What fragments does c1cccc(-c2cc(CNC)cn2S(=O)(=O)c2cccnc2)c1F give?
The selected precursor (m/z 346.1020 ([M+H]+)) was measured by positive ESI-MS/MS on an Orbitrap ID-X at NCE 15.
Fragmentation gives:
strong (>30%): 315.060 [C16H12FN2O2S+]
medium (5-30%): 173.064
weak (<5%): 188.051
